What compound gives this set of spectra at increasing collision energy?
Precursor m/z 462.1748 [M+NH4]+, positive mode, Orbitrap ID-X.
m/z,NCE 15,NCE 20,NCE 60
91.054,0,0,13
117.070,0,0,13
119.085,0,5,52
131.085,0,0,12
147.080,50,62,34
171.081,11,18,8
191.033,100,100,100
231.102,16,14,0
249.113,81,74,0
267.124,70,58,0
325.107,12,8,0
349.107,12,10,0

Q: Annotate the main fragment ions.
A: 267.124 C14H19O5+, 249.113 C14H17O4+, 191.033 C11H8FS+, 171.081 C12H11O+, 147.080 C10H11O+, 131.085 C10H11+, 119.085 C9H11+, 117.070 C9H9+
Q: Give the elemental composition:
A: C24H25FO5S
Q: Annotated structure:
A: Cc1ccc(C2OC(CO)C(O)C(O)C2O)cc1Cc1ccc(-c2ccc(F)cc2)s1
Q: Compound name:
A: Canagliflozin
